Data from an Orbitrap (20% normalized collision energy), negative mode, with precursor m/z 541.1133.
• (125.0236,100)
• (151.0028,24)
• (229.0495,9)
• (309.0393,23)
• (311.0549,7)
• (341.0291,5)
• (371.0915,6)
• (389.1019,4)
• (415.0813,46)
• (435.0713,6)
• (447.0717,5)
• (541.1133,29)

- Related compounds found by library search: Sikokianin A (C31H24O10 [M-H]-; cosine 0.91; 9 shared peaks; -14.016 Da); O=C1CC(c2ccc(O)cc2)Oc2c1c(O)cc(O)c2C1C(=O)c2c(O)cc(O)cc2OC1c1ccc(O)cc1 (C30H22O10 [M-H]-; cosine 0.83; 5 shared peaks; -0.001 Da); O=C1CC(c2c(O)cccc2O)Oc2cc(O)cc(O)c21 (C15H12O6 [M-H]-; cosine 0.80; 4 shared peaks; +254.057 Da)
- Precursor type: [M-H]-
- Formulas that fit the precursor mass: C25H29Cl2FN2O4S (-0.6 ppm), C30H22O10 (-1.3 ppm), C30H13F3N8 (-1.8 ppm), C26H19ClN8O4 (-2.2 ppm); 349 CHNOPSFCl formulas within 5 ppm
- Composition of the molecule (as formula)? C30H22O10
- Determine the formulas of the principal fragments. 415.0813 C24H15O7-, 309.0393 C17H9O6-, 229.0495 C13H9O4-, 151.0028 C7H3O4-, 125.0236 C6H5O3-
- Natural-product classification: Shikimates and Phenylpropanoids; Flavonoids
- Identify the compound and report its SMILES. O=C1c2c(O)cc(O)cc2OC(c2ccc(O)cc2)C1C1C(=O)c2c(O)cc(O)cc2OC1c1ccc(O)cc1
- Most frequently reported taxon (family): Thymelaeaceae
